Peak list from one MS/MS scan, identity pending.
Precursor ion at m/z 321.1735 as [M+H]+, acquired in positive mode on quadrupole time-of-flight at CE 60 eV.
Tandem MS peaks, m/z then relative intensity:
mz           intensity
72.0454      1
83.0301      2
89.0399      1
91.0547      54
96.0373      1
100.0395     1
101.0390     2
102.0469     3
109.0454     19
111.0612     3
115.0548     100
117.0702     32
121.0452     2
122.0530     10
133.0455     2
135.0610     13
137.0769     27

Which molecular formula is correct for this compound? C16H21FN4O2. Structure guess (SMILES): Cc1ccc(C(C)NC(=O)CCc2nc(N(C)C)no2)cc1F.
